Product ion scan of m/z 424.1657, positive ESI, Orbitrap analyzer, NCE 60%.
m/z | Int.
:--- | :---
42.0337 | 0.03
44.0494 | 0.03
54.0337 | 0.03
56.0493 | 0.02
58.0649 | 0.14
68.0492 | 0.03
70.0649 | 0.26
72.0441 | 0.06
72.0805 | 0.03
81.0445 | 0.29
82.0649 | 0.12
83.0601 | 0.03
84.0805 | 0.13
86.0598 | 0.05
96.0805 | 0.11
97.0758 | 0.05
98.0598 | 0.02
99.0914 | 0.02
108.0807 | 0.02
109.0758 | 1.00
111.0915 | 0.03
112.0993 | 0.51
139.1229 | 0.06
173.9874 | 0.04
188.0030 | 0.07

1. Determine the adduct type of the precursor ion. [M+H]+
2. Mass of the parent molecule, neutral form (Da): 423.1593
3. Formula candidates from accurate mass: C15H27Cl2F4N5 (+1.1 ppm), C20H27Cl2N5O (-2.0 ppm), C14H24F2N7O4P (-2.7 ppm); 84 CHNOPSFCl formulas within 5 ppm
4. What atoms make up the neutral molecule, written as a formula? C20H27Cl2N5O
5. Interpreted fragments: 112.0993 C6H12N2+, 109.0758 C6H9N2+, 96.0805 C6H10N+, 84.0805 C5H10N+, 82.0649 C5H8N+, 81.0445 C4H5N2+, 70.0649 C4H8N+, 58.0649 C3H8N+
6. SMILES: CCn1ccnc1CN1CCCN(C(C)C(=O)Nc2cccc(Cl)c2Cl)CC1
